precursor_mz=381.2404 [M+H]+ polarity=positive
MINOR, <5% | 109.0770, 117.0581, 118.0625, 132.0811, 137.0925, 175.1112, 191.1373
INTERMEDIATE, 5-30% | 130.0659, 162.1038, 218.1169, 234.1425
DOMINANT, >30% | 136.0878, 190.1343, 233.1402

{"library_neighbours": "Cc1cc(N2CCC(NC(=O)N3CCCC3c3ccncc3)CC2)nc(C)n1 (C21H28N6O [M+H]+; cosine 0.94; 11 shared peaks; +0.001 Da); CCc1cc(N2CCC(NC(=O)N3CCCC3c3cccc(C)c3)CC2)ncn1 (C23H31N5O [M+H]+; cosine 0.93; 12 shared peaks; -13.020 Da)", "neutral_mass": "380.2325", "candidate_formulas": "C21H28N6O (+1.7 ppm), C16H28F4N6 (+5.2 ppm), C14H33N6O4P (+8.0 ppm); 38 CHNOPSFCl formulas within 10 ppm", "formula": "C21H28N6O", "name": "N-[1-(6-ethylpyrimidin-4-yl)piperidin-4-yl]-2-(pyridin-4-yl)pyrrolidine-1-carboxamide", "smiles": "CCc1cc(N2CCC(NC(=O)N3CCCC3c3ccncc3)CC2)ncn1", "instrument": "Bruker timsTOF Pro 2", "collision_energy": "60 eV", "ccs": "187.8"}
